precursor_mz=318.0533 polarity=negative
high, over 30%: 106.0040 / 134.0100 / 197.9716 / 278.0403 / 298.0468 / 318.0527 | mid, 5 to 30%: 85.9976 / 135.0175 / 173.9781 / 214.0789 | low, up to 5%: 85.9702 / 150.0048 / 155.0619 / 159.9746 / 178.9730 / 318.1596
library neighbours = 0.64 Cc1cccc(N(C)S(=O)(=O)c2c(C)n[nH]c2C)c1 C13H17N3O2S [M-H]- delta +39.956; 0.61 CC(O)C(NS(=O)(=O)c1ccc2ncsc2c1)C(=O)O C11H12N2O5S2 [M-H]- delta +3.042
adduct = [M-H]-
formula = C12H12F3N3O2S
fragments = 298.0468 C12H10F2N3O2S-; 278.0403 C12H9FN3O2S-; 197.9716 C4HF3N2O2S-; 173.9781 C4HFN3O2S-; 135.0175 C4H2F3N2-
groups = aniline nitrogen, sulfonamide, benzene ring, pyrazole, trifluoromethyl
smiles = Cc1ccc(C)c(NS(=O)(=O)c2c[nH]nc2C(F)(F)F)c1
instrument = Bruker timsTOF Pro 2
collision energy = 20/40/60 eV combined
ccs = 159.7
